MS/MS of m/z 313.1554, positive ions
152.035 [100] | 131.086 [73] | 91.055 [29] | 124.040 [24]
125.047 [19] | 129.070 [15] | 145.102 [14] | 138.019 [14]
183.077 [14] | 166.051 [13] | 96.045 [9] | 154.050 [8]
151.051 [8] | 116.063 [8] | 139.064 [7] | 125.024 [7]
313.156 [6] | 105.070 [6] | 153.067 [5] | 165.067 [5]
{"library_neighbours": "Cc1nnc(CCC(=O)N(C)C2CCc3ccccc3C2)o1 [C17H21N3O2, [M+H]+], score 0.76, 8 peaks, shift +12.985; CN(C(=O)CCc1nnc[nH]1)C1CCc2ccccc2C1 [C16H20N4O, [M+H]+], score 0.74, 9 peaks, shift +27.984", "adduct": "[M+H]+", "neutral_mass": "312.1474", "formula": "C18H20N2O3", "smiles": "COc1cc(=O)[nH]cc1C(=O)N(C)CC1CCc2ccccc21", "instrument": "Bruker timsTOF Pro 2", "collision_energy": "40 eV", "ccs": "172.7"}
